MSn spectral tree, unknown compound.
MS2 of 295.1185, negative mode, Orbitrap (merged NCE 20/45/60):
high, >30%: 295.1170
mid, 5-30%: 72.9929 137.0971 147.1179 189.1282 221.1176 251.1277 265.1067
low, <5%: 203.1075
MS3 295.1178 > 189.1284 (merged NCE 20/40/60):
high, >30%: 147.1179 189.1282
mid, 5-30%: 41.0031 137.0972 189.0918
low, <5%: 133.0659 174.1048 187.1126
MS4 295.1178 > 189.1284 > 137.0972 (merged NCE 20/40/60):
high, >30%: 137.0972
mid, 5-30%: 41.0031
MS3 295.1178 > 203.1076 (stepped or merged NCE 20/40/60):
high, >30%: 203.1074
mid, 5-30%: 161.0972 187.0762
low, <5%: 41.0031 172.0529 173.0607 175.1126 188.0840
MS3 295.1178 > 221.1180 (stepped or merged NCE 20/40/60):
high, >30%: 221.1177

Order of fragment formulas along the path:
C15H19O6- -(C2H2O5)-> C13H17O- -(C4H4)-> C9H13O-
C15H19O6- -(C2H4O4)-> C13H15O2-
C15H19O6- -(C2H2O3)-> C13H17O3-
{"adduct": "[M-H]-", "formula": "C15H20O6", "smiles": "CC1(C)CC2C=C(C(=O)O)C3COC(=O)C(O)(CO)C23C1"}
